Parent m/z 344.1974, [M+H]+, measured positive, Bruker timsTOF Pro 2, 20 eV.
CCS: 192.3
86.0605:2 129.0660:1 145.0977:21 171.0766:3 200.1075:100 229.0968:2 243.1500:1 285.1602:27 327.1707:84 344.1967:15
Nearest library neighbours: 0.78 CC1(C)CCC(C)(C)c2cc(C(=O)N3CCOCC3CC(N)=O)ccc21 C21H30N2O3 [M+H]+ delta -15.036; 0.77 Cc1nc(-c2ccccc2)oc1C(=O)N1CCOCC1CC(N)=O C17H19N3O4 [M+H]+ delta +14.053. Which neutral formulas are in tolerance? C19H25N3O3 (+1.5 ppm), C15H29F3NO2P (+3.9 ppm), C14H25F4N3O2 (+5.3 ppm); 39 CHNOPSFCl formulas within 10 ppm. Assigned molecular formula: C19H25N3O3. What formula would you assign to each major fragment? 327.1707 C19H23N2O3+, 285.1602 C17H21N2O2+, 200.1075 C13H14NO+, 171.0766 C7H11N2O3+, 145.0977 C6H13N2O2+. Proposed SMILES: CC(C)(C)c1ccc2[nH]c(C(=O)N3CCOCC3CC(N)=O)cc2c1.
